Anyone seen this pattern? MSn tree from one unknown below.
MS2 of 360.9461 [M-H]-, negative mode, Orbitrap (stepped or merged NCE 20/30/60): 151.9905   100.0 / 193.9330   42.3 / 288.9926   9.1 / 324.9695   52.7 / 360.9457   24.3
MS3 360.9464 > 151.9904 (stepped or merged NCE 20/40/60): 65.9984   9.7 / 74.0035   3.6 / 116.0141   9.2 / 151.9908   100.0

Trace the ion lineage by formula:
C14H9Cl4N2O- -(C7H6Cl3N)-> C7H3ClNO-
Which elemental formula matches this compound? C14H10Cl4N2O
Output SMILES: CC(=NNc1c(Cl)cc(Cl)cc1Cl)c1cc(Cl)ccc1O
Common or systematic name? Mitochondrial Fusion Promoter M1
